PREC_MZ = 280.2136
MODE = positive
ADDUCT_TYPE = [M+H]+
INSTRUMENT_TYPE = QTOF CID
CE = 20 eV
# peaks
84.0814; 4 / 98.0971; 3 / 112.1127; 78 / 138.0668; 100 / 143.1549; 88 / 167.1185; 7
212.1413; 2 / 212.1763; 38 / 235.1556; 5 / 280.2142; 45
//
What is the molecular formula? C14H25N5O
Enter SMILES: CN(CC1(N(C)C)CCC1)C(=O)NCCn1ccnc1
State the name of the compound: 3-{[1-(dimethylamino)cyclobutyl]methyl}-1-[2-(1H-imidazol-1-yl)ethyl]-3-methylurea
